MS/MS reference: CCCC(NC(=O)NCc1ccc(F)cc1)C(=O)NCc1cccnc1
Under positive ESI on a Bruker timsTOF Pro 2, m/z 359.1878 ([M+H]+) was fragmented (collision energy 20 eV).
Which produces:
109.077	111
208.145	999
223.124	69	C12H16FN2O+
234.124	40	C12H16N3O2+
251.120	69	C13H16FN2O2+
359.188	78	C19H24FN4O2+
CCS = 179.5
